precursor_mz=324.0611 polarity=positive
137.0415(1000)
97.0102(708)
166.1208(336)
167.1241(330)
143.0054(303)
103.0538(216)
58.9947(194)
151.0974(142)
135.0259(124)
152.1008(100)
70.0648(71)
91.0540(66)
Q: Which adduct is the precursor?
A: [M+H-H2O]+
Q: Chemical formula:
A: C16H17ClFNO2S
Q: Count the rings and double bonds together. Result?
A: 8
Q: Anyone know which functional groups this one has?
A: amide, alcohol, benzene ring, thiophene, aryl fluoride, aryl chloride
Q: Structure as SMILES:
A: CC(O)(CNC(=O)Cc1c(F)cccc1Cl)Cc1ccsc1
Q: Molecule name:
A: 2-(2-chloro-6-fluorophenyl)-N-{2-hydroxy-2-[(thiophen-3-yl)methyl]propyl}acetamide
Q: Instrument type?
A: Orbitrap ID-X
Q: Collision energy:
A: NCE 60
